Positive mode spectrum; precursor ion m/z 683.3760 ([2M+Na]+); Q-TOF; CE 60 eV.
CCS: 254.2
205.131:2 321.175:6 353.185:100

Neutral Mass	330.1943
Formula	C19H26N2O3
Smiles	O=C(NCC1CC1)C1CCCN(C(=O)C(CO)c2ccccc2)C1
Name	N-(cyclopropylmethyl)-1-(3-hydroxy-2-phenylpropanoyl)piperidine-3-carboxamide
